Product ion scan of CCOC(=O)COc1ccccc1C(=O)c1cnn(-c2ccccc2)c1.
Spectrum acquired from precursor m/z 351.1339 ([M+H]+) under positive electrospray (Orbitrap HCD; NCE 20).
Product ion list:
masses = np.array([123.044,151.039,157.076,179.070,207.065,277.097,351.133])
heights = np.array([25,1000,34,600,633,105,70])
assignment = ["C7H7O2+","C8H7O3+","C10H9N2+","C10H11O3+","C11H11O4+","C17H13N2O2+","C20H19N2O4+"]
